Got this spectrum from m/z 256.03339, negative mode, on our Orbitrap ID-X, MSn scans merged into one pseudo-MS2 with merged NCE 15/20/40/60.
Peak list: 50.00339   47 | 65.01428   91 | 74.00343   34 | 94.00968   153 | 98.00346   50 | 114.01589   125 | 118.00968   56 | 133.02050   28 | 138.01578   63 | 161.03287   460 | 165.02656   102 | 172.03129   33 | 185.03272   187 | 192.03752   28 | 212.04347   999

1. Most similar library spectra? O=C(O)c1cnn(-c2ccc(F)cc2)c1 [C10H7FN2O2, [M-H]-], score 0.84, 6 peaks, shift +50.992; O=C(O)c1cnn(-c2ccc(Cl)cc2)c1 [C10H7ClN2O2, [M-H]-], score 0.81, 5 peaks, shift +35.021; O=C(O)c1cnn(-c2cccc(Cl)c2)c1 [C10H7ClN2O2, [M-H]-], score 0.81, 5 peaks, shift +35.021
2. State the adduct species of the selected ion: [M-H]-
3. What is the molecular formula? C10H6F3N3O2
4. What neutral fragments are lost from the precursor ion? CO2 (carbon dioxide) to 212.04347
5. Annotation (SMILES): O=C(O)c1ccn(-c2ccc(C(F)(F)F)cn2)n1
